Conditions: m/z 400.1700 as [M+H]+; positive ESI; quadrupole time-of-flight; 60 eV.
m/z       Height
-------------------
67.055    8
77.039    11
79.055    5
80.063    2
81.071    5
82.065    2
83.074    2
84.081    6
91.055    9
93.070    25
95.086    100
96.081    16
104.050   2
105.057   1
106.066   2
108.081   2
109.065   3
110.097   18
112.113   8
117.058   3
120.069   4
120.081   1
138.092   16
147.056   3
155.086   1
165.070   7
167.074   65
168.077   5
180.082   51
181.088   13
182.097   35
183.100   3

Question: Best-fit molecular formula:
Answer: C21H25N3O3S
Question: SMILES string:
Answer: O=C(NCc1ccccc1NS(=O)(=O)c1ccccc1)N1CCCC12CCC2
